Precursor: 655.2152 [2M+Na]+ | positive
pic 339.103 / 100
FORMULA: C16H14F2N4O
INSTRUMENT: Bruker timsTOF Pro 2
COLLISION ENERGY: 20 eV
CCS: 238.6
